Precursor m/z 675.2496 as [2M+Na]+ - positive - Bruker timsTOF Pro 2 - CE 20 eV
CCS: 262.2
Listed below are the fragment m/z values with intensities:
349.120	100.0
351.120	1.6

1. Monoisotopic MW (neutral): 326.1300
2. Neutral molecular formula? C15H22N2O4S
